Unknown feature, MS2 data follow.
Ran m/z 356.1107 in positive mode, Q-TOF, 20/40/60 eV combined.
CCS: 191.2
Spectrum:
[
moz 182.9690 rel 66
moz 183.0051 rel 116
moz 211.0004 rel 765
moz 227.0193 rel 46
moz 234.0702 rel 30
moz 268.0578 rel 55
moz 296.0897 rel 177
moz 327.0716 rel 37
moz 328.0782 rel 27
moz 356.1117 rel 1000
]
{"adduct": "[M+H]+", "formula": "C15H21N3O3S2", "smiles": "COC(=O)C(C)(C)NC(=O)c1cc2sc(N(CC)CC)nc2s1", "name": "methyl 2-{[2-(diethylamino)thieno[2,3-d][1,3]thiazol-5-yl]formamido}-2-methylpropanoate"}
